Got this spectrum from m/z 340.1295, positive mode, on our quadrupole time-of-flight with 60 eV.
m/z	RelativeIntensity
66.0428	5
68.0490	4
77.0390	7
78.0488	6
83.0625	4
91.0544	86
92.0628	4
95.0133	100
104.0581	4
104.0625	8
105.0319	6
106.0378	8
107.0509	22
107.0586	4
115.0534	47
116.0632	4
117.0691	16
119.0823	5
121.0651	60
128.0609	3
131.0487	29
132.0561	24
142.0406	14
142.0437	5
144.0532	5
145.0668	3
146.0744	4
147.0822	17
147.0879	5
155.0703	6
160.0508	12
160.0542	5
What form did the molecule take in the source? [M+H]+
Exact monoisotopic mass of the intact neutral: 339.1219
What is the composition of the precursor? C18H18N3O4+
Formula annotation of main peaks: 121.0651 C8H9O+; 115.0534 C9H7+; 91.0544 C7H7+
Assignment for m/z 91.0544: C7H7+
To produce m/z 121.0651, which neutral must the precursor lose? C10H9N3O3
Motif-indicating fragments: 91.0544 = benzyl/tropylium; 77.0390 = phenyl
Formula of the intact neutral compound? C18H17N3O4
IHD? 12
Which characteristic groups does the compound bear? amide, methoxy, benzene ring, furan
Suggested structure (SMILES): COc1ccc(C2CC2C(=O)NCc2noc(-c3ccco3)n2)cc1
